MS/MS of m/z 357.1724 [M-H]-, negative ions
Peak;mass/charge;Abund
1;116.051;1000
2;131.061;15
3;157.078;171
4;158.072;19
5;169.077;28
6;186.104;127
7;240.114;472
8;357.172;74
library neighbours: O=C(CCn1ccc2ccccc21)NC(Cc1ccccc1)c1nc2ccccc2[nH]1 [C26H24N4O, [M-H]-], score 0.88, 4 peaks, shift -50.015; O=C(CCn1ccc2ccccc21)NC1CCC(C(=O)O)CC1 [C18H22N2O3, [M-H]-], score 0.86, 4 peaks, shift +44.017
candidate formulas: C22H22N4O (+0.9 ppm), C12H20F2N10O (+2.0 ppm), C12H28FN4O5P (+4.3 ppm), C19H26N4OS (-8.5 ppm); 59 CHNOPSFCl formulas within 10 ppm
formula: C22H22N4O
smiles: O=C(CCn1ccc2ccccc21)N1CCCC1c1nc2ccccc2[nH]1
name: 1-[2-(1H-1,3-benzodiazol-2-yl)pyrrolidin-1-yl]-3-(1H-indol-1-yl)propan-1-one
instrument: Bruker timsTOF Pro 2
collision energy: stepped 20/40/60 eV
ccs: 189.1
